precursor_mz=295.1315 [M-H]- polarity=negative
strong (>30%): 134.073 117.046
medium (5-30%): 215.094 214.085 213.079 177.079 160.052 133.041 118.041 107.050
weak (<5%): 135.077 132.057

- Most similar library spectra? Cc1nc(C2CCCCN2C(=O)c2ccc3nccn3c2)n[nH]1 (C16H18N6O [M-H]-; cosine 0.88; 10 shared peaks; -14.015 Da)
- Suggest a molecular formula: C15H16N6O
- Which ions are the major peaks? 177.079 C8H9N4O-; 160.052 C8H6N3O-; 134.073 C7H8N3-; 118.041 C6H4N3-; 117.046 C7H5N2-
- 2D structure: C1CCC(c2nc[nH]n2)N(C(=O)c2ccc3nccn3c2)C1
- MS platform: Bruker timsTOF Pro 2
- Which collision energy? 40 eV
- Collision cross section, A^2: 169.3
